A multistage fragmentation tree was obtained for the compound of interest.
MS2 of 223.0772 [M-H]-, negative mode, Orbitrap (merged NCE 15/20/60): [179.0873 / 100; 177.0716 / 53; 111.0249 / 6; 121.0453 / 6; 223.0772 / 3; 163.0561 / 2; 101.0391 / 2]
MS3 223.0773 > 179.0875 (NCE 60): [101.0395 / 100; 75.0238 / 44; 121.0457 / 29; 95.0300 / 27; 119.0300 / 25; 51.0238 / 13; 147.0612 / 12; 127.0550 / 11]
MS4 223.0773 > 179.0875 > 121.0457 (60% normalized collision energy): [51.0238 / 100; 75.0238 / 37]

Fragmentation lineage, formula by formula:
C12H12FO3- -(CO2)-> C11H12FO- -(C3H6O)-> C8H6F-
What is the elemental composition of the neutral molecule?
C12H13FO3
Structure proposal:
O=C(O)C1(c2cccc(F)c2)CCOCC1
